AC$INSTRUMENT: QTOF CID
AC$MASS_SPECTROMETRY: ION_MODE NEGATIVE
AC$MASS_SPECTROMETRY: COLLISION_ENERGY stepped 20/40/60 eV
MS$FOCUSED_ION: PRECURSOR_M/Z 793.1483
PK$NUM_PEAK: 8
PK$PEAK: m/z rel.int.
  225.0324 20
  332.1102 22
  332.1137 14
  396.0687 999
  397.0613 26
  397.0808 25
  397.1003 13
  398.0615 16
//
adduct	[2M-H]-
formula	C16H19N3O5S2
groups	amide, sulfonamide, benzene ring
smiles	Cc1cc(CNC(=O)c2ccc(S(N)(=O)=O)c(C)c2)ccc1S(N)(=O)=O
